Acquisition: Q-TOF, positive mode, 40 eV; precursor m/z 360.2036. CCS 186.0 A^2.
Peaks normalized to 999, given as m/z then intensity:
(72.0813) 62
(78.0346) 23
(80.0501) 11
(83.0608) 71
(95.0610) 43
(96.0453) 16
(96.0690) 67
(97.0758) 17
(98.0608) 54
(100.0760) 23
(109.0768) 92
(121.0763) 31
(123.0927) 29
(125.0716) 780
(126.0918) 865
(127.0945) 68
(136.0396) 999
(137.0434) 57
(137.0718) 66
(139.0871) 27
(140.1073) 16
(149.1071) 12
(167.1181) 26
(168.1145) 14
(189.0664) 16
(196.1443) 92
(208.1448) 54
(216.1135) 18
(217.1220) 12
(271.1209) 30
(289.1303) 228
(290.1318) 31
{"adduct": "[M+H]+", "formula": "C18H25N5O3", "name": "N-{[(2S,3S)-4-ethyl-3-(1-methyl-1H-imidazol-5-yl)morpholin-2-yl]methyl}-2-methoxypyridine-3-carboxamide", "smiles": "CCN1CCOC(CNC(=O)c2cccnc2OC)C1c1cncn1C"}
